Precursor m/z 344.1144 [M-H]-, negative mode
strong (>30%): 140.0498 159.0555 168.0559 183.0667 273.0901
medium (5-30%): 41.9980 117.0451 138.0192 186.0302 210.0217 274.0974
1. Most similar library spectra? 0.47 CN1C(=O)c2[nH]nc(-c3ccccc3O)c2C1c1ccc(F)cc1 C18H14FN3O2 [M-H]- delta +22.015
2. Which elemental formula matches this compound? C19H15N5O2
3. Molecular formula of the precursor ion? C19H14N5O2-
4. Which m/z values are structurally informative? 41.9980 = cyanate
5. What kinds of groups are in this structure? amide, benzene ring, pyrazole
6. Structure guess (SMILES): c1ccc(-c2ccn[nH]2)cc1-c1noc(-c2cccc(NC(C)=O)c2)n1
7. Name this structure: N-(3-{3-[3-(1H-PYRAZOL-5-YL)PHENYL]-1,2,4-OXADIAZOL-5-YL}PHENYL)ACETAMIDE
8. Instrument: Orbitrap ID-X
9. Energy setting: NCE 60%
